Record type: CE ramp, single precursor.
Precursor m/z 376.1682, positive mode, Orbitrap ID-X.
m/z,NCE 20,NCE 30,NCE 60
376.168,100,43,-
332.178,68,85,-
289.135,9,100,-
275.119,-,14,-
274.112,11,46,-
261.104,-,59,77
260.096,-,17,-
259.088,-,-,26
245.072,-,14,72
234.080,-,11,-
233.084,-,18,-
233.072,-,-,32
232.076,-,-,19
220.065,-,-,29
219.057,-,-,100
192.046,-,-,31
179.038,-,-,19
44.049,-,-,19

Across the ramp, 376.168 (C19H23FN3O4+) is the base peak at the low end and 219.057 (C11H8FN2O2+) at the high end.
Which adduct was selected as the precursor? [M+H]+. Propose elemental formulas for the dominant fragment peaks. 332.178 C18H23FN3O2+, 289.135 C16H18FN2O2+, 275.119 C15H16FN2O2+, 274.112 C15H15FN2O2+, 261.104 C14H14FN2O2+, 260.096 C14H13FN2O2+, 259.088 C14H12FN2O2+, 245.072 C13H10FN2O2+. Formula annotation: C19H22FN3O4. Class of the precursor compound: Organoheterocyclic compounds > Quinolines and derivatives > Quinoline carboxylic acids. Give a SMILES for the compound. COc1c(N2CCNC(C)C2)c(F)cc2c(=O)c(C(=O)O)cn(C3CC3)c12. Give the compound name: Gatifloxacin.
